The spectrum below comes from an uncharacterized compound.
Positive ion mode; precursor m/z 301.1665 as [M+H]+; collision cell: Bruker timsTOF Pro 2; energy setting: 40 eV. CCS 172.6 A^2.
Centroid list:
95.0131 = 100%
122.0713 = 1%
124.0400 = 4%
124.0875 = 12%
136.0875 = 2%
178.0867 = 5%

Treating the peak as [M+H]+ leaves a neutral of 301.1665 - 1.0073 = 300.1592 Da.
25 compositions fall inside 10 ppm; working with C16H20N4O2 (+2.0 ppm; RDBE 9).
So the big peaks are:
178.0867 C10H12NO2+, loss of C6H9N3
124.0875 C6H10N3+, loss of C10H11NO2
124.0400 C6H6NO2+, loss of C10H15N3
95.0131 C5H3O2+, loss of C11H18N4
Assign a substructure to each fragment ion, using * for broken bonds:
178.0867 *C1CCN(C(=O)c2ccoc2)CC1
124.0875 *N(C)c1ccc(C)nn1
95.0131 *C(=O)c1ccoc1
Which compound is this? N-[1-(furan-3-carbonyl)piperidin-4-yl]-N,6-dimethylpyridazin-3-amine, C16H20N4O2, SMILES Cc1ccc(N(C)C2CCN(C(=O)c3ccoc3)CC2)nn1.
